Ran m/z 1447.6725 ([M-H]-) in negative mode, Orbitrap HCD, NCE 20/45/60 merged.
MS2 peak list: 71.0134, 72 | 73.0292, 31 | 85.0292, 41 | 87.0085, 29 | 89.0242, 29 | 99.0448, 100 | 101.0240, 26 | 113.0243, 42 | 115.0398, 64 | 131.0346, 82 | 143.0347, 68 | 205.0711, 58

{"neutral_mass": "1448.6824", "precursor_ion": "C69H107O32-", "fragments": "205.0711 C8H13O6-, 143.0347 C6H7O4-, 131.0346 C5H7O4-, 115.0398 C5H7O3-, 113.0243 C5H5O3-, 99.0448 C5H7O2-, 85.0292 C4H5O2-, 71.0134 C3H3O2-", "diagnostic_ions": "113.0243 = hexuronic-acid or hexose ring fragment", "formula": "C69H108O32", "rdbe": "16", "class": "Prenol lipids / Terpene glycosides", "np_class": "Terpenoids > Triterpenoids", "groups": "carboxylic acid; ester; alcohol; glycoside", "smiles": "C12(C)CCC3C(C)(C)C(OC4OC(C(=O)O)C(O)C(OC5OC(CO)C(O)C(O)C5OC5OC(C)C(O)C(O)C5OC5OCC(O)C(O)C5O)C4OC4OC(CO)C(O)C(O)C4O)CCC3(C)C1CCC13OC(O)C4(C(O)CC21C)C(OC(=O)C(C)=CC)C(OC(=O)C(C)=CC)C(C)(C)CC43", "main_genus": "Maesa"}
